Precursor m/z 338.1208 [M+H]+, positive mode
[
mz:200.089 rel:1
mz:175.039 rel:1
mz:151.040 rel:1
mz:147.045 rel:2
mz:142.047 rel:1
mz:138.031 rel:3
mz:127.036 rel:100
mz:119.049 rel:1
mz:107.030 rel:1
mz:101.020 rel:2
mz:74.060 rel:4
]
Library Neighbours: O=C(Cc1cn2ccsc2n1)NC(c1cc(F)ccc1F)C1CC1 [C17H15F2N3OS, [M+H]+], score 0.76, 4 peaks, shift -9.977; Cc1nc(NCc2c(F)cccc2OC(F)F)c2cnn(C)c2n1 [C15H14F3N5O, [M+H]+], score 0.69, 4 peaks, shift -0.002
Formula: C17H17F2NO4
Fragments: 138.031 C7H6O3+, 127.036 C7H5F2+, 74.060 C3H8NO+
Smiles: OC(CNCc1ccc(F)c(F)c1)COc1ccc2c(c1)OCO2
Instrument: Bruker timsTOF Pro 2
Collision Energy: 40 eV
Ccs: 178.1
